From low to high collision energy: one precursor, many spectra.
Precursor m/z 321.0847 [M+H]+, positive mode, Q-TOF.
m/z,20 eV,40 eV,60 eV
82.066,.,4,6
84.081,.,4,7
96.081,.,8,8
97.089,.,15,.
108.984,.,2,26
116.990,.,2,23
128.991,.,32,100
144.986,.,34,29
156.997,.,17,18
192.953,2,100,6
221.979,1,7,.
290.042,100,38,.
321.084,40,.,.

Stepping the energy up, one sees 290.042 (C12H14ClFNO2S+) lose its lead to 128.991 (C6H3ClF+).
fragments	290.042 C12H14ClFNO2S+, 192.953 C6H3ClFO2S+, 128.991 C6H3ClF+, 108.984 C6H2Cl+, 97.089 C6H11N+
formula	C13H18ClFN2O2S
smiles	CNCC1CCN(S(=O)(=O)c2ccc(F)cc2Cl)CC1
